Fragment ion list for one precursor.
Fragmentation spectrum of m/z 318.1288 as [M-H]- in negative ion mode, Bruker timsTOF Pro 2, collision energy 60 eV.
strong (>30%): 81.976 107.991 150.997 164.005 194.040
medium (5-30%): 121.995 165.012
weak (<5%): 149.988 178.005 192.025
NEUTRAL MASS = 319.1354
PRECURSOR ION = C16H20N3O2S-
FRAGMENTS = 194.040 C8H8N3OS-; 192.025 C8H6N3OS-; 165.012 C7H5N2OS-; 164.005 C7H4N2OS-; 150.997 C6H3N2OS-; 149.988 C6H2N2OS-; 121.995 C5H2N2S-
FORMULA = C16H21N3O2S
RDBE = 8
GROUPS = amide, thiophene, pyrimidine
SMILES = CN(Cc1nc2ccsc2c(=O)[nH]1)C(=O)CCC1CCCC1
NAME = 3-cyclopentyl-N-methyl-N-({4-oxo-3H,4H-thieno[3,2-d]pyrimidin-2-yl}methyl)propanamide
